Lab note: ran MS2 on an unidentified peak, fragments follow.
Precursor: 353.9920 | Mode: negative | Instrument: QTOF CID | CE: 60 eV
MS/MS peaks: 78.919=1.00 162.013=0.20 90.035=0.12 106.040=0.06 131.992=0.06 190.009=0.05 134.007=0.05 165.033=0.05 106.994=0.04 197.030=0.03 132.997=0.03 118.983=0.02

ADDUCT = [M-H]-
FORMULA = C13H14BrN3O2S
SMILES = O=C(COCC1CC1)Nc1cc(-c2ccc(Br)s2)n[nH]1
